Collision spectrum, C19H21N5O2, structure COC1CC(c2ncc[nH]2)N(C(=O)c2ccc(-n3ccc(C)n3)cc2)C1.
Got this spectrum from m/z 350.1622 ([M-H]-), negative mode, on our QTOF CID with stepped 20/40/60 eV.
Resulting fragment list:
{105.046, 512};
{117.046, 130};
{141.045, 99};
{157.078, 72};
{182.072, 128};
{200.083, 342};
{318.137, 999};
{350.163, 113}
